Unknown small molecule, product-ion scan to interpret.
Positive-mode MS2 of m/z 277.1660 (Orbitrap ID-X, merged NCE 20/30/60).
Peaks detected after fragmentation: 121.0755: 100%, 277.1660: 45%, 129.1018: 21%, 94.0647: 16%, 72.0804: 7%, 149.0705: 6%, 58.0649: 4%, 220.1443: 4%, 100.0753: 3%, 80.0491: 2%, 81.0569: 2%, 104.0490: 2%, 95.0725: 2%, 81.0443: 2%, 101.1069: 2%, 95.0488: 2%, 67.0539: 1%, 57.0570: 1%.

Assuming [M+H]+, subtracting the adduct gives 277.1660 - 1.0073 = 276.1587 Da for the neutral.
Formula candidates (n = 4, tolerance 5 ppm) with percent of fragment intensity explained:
C14H20N4O2 +0.4 ppm, 98%
C9H21ClN8 +3.5 ppm, 28%
C11H21FN4O3 -3.8 ppm, 39%
Assigned: C14H20N4O2; ppm error +0.4; rings + double bonds 7.
Going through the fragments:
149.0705 C8H9N2O+, loss of C6H12N2O
129.1018 C6H13N2O+, loss of C8H8N2O
121.0755 C7H9N2+, loss of C7H12N2O2
94.0647 C6H8N+, loss of C8H13N3O2
72.0804 C4H10N+, loss of C10H11N3O2
The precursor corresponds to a C14H20N4O2 species with structure CC1CN(C(=O)C2CCCc3[nH]ncc32)CC(=O)N1C.
